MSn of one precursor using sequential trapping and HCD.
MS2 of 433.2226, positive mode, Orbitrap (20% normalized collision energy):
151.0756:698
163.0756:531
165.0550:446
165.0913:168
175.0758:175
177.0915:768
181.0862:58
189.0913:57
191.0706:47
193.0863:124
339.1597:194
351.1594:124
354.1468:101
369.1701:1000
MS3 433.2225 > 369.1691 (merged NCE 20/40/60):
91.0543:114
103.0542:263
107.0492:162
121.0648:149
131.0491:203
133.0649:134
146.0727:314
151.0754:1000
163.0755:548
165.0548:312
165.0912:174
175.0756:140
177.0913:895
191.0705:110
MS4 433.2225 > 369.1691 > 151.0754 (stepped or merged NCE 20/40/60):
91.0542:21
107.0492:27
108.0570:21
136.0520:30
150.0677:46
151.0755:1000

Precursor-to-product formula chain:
C24H33O7+ -(C2H8O2)-> C22H25O5+ -(C13H14O3)-> C9H11O2+
adduct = [M+H]+
formula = C24H32O7
name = Niranthin
smiles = COCC(Cc1ccc(OC)c(OC)c1)C(COC)Cc1cc(OC)c2c(c1)OCO2
